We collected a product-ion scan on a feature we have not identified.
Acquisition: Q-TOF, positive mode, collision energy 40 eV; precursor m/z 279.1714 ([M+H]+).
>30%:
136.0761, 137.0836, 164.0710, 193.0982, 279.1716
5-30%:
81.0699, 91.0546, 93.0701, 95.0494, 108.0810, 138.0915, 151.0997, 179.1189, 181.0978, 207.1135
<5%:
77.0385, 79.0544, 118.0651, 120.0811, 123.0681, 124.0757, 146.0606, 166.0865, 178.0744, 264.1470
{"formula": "C15H22N2O3", "smiles": "CC(C)c1cc(C(=O)N2CCC(O)C2(C)C)cc(O)n1"}
